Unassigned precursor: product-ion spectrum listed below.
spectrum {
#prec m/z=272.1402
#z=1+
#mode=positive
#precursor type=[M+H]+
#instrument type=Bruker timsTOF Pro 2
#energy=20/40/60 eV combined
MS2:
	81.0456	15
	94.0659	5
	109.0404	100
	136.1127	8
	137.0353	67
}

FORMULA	C15H17N3O2
SMILES	CC(C)N(C(=O)Cn1ncccc1=O)c1ccccc1
